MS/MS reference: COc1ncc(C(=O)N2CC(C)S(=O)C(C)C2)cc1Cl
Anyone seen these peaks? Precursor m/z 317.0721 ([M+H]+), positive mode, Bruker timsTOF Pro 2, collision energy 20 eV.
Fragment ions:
strong (>30%): 170.0013 [C7H5ClNO2+]
medium (5-30%): 130.0693 [C6H12NS+] 227.0590 [C10H12ClN2O2+] 317.0728 [C13H18ClN2O3S+]
